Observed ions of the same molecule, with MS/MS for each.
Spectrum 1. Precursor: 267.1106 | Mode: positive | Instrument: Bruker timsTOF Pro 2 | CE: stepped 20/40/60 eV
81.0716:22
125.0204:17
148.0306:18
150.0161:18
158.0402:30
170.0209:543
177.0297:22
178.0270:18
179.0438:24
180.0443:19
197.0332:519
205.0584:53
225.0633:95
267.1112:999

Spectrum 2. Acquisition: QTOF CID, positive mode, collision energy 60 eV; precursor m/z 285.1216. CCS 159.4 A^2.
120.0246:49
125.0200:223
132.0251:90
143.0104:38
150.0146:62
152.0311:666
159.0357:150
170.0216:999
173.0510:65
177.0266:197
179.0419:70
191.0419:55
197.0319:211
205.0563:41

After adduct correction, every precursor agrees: 284.1139 from 267.1106 as [M+H-H2O]+; 284.1143 from 285.1216 as [M+H]+.
1. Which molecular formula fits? C14H15F3N2O
2. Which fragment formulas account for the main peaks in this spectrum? from the [M+H]+ precursor, 197.0319 C9H4F3N2+, 170.0216 C8H3F3N+, 159.0357 C9H4FN2+, 152.0311 C8H4F2N+, 125.0200 C7H3F2+
3. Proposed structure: CC1CCN(c2cc(C#N)ccc2C(F)(F)F)CC1O
4. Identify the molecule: 3-(3-hydroxy-4-methylpiperidin-1-yl)-4-(trifluoromethyl)benzonitrile
